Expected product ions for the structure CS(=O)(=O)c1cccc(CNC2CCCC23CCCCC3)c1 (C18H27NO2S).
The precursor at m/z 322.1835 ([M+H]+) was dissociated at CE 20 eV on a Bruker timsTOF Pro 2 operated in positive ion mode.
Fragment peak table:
# s (>30%)
81.071 [C6H9+]; 169.032 [C8H9O2S+]; 186.059 [C8H12NO2S+]; 322.184 [C18H28NO2S+]
# m (5-30%)
95.086 [C7H11+]; 137.133 [C10H17+]
Collision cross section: 180.8
